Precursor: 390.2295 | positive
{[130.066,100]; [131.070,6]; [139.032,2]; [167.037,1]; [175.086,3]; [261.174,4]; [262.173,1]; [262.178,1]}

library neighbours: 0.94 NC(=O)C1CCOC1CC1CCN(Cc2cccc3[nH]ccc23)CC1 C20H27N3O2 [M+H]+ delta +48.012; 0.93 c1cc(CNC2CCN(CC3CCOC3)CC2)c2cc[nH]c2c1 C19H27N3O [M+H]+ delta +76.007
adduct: [M+H]+
formula: C23H27N5O
precursor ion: C23H28N5O+
fragments: 175.086 C10H11N2O+, 130.066 C9H8N+
groups: amide, tertiary amine, benzene ring, pyridine, indole, piperazine
smiles: O=C(c1ccc(NCC2CC2)nc1)N1CCN(Cc2cc3ccccc3[nH]2)CC1
instrument: Bruker timsTOF Pro 2
collision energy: 20 eV
ccs: 293.4
